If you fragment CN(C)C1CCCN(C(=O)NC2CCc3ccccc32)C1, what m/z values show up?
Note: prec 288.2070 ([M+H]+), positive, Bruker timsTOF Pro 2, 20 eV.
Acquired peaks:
84.081;0.248|117.070;0.366|127.087;0.259|129.139;0.022|155.118;0.165|172.145;1.000|243.150;0.059|288.208;0.584
Ion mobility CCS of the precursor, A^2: 170.5
